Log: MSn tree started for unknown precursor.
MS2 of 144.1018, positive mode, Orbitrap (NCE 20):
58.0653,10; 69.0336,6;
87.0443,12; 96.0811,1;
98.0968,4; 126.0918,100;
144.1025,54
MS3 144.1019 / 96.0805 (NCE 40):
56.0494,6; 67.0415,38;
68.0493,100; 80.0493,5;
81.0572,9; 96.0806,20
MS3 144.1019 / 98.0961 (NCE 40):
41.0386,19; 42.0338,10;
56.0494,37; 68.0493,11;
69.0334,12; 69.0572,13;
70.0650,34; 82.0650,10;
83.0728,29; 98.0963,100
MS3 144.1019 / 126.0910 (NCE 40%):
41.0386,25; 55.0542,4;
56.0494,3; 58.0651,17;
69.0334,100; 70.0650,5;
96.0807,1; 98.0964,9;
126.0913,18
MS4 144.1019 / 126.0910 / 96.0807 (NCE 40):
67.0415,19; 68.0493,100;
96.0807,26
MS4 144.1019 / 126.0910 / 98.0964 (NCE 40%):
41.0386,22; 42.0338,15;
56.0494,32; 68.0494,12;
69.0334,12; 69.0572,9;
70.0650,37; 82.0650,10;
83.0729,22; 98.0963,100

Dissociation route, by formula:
C7H14NO2+, minus CH4O2 gives C6H10N+
C7H14NO2+, minus CH2O2 gives C6H12N+
C7H14NO2+, minus H2O gives C7H12NO+, minus CH2O gives C6H10N+
C7H14NO2+, minus H2O gives C7H12NO+, minus CO gives C6H12N+
{"adduct": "[M+H]+", "formula": "C7H13NO2", "smiles": "CCC1NCCC1C(=O)O"}
